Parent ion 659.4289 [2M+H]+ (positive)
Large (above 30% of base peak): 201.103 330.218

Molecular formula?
C19H27N3O2
PRECURSOR_FORMULA:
C38H55N6O4+
Write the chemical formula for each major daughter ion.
330.218 C19H28N3O2+; 201.103 C12H13N2O+
What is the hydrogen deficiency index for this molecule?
8
SMILES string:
Cc1c(CNCC2CCC(C)(C)O2)c(=O)n(-c2ccccc2)n1C
Which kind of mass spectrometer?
Bruker timsTOF Pro 2
Energy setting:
20/40/60 eV combined
Collision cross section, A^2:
251.8
